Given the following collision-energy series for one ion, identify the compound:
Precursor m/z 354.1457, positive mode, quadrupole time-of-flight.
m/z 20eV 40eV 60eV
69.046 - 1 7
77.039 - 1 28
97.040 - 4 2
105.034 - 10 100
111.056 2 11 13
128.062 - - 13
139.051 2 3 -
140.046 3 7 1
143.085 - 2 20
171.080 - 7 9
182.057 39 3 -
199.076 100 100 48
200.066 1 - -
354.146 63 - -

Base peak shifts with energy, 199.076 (C13H11O2+) first, then 105.034 (C7H5O+) at the top of the ramp.
1. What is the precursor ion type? [M+H]+
2. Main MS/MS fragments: 199.076 C13H11O2+, 182.057 C7H8N3O3+, 143.085 C11H11+, 128.062 C10H8+, 111.056 C5H7N2O+, 105.034 C7H5O+, 77.039 C6H5+
3. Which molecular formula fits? C19H19N3O4
4. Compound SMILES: Cc1oc(-c2ccccc2)c(C(=O)N2CCN3C(=O)NC(=O)C3C2)c1C
5. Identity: 7-(4,5-dimethyl-2-phenylfuran-3-carbonyl)-octahydroimidazo[1,5-a]pyrazine-1,3-dione
